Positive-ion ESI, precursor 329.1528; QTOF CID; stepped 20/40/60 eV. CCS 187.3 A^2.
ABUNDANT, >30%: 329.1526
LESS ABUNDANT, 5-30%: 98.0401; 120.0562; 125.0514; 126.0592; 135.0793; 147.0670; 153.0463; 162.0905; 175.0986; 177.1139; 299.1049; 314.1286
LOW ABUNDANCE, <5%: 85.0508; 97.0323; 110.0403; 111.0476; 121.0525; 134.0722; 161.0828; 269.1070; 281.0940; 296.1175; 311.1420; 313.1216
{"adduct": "[M+H]+", "neutral_mass": "328.1448", "formula": "C16H17FN6O", "fragments": "299.1049 C14H12FN6O+; 126.0592 C6H7FN2+; 125.0514 C6H6FN2+", "groups": "amide, pyridine, pyrimidine, aryl fluoride", "smiles": "CC(C)(C)c1cc(C(=O)NCc2ccnc(F)c2)nc2ncnn12"}
